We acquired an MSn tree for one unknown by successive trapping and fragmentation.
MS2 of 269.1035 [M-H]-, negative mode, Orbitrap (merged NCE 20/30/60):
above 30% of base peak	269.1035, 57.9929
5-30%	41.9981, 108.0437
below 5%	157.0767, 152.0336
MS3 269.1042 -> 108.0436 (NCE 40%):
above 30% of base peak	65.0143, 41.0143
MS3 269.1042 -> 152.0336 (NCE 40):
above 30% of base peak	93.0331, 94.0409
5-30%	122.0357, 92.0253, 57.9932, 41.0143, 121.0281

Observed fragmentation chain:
C14H13N4O2- -(C10H9O2)-> C4H4N4-
C14H13N4O2- -(C9H9)-> C5H4N4O2-
What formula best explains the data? C14H14N4O2. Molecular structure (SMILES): O=C(NO)c1cnc(NC2(c3ccccc3)CC2)nc1.
